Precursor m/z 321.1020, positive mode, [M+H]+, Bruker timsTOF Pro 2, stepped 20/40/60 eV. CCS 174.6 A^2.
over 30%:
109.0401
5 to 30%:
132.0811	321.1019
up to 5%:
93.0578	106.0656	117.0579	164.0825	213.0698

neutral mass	320.0943
candidate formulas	C14H22ClO4P (+0.9 ppm), C14H16N4O3S (+1.3 ppm), C10H16N4O8 (-6.5 ppm), C7H16F3N6O3P (-8.2 ppm); 72 CHNOPSFCl formulas within 10 ppm
formula	C14H16N4O3S
precursor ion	C14H17N4O3S+
smiles	Cc1cc(C(=O)N2CC(S(=O)(=O)Nc3ccccc3)C2)[nH]n1
